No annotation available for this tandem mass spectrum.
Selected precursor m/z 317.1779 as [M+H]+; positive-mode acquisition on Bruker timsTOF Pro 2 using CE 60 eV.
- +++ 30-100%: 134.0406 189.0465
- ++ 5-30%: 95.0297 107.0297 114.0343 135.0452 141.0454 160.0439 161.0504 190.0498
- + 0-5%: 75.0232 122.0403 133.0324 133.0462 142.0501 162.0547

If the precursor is [M+H]+, then M = 317.1779 - 1.0073 = 316.1706 Da.
Candidate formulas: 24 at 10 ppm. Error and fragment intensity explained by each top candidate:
C17H21FN4O +2.2 ppm, 87%
C9H25FN6O3S +4.2 ppm, 38%
C10H18F2N10 +7.0 ppm, 45%
The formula C17H21FN4O best accounts for the observed fragments, at +2.2 ppm and RDBE 9.
MS2 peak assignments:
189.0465 C10H6FN2O+, loss of C7H16N2
160.0439 C9H5FN2+, loss of C8H17N2O
95.0297 C6H4F+, loss of C11H18N4O
75.0232 C6H3+, loss of C11H19FN4O
Matched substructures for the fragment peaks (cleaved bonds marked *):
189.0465 *C(=O)c1ccn(-c2ccccc2F)n1
160.0439 *c1ccn(-c2ccccc2F)n1
95.0297 *c1ccccc1F
75.0232 *c1ccccc1*
Formula C17H21FN4O - structure CC(N)C1CCCN(C(=O)c2ccn(-c3ccccc3F)n2)C1.
